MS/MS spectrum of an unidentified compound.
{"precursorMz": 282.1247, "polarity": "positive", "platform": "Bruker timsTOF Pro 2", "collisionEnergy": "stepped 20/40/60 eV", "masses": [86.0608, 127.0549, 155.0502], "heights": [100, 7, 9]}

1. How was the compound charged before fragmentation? [M+H]+
2. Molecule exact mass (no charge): 281.1164
3. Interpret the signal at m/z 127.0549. C10H7+
4. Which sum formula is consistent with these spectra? C16H15N3O2
5. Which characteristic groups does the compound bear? secondary amine, benzene ring, morpholine
6. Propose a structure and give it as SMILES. c1ccc2c(-c3nc(C4COCCN4)no3)cccc2c1
